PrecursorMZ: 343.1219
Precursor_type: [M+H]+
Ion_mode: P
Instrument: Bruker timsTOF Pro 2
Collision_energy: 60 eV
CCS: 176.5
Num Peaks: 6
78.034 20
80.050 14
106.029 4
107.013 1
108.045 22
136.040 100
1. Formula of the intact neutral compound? C19H19ClN2O2
2. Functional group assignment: amide, benzene ring, pyridine, aryl chloride
3. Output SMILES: Cn1cccc(C(=O)N2CC3(CCCC3)c3cccc(Cl)c32)c1=O
